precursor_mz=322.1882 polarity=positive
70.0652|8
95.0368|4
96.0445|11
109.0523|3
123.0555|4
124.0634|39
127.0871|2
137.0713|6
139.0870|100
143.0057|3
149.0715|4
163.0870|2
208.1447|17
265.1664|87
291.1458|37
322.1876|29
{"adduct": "[M+H]+", "candidate_formulas": "C12H24FN5O4 (-1.0 ppm), C15H23N5O3 (+2.6 ppm), C12H27N5O3S (-7.9 ppm); 17 CHNOPSFCl formulas within 10 ppm", "formula": "C15H23N5O3", "fragments": "291.1458 C14H19N4O3+; 265.1664 C13H21N4O2+; 208.1447 C11H18N3O+; 139.0870 C7H11N2O+; 96.0445 C5H6NO+", "diagnostic_ions": "70.0652 = pyrrolinium (proline/pyrrolidine immonium)", "smiles": "CNC(=O)NCC(=O)N1CCC(Oc2cccnc2N(C)C)C1", "instrument": "Bruker timsTOF Pro 2", "collision_energy": "stepped 20/40/60 eV", "ccs": "166.6"}
